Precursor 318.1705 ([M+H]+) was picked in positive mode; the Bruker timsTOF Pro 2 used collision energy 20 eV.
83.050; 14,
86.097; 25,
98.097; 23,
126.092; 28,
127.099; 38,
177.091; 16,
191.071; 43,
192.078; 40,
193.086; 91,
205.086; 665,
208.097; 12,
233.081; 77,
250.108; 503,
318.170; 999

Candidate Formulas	C10H25ClFN5O3 (+0.7 ppm), C18H23NO4 (+1.6 ppm), C8H21F2N7O4 (+2.9 ppm), C13H23F4NO3 (+5.7 ppm), C8H22ClF2N9 (-7.1 ppm); 26 CHNOPSFCl formulas within 10 ppm
Formula	C18H23NO4
Fragments	250.108 C13H16NO4+; 233.081 C13H13O4+; 205.086 C12H13O3+; 193.086 C11H13O3+; 192.078 C11H12O3+; 191.071 C11H11O3+; 127.099 C7H13NO+
Smiles	CC1(C)CC(=O)Oc2ccc(OCC(=O)NC3CCCC3)cc21
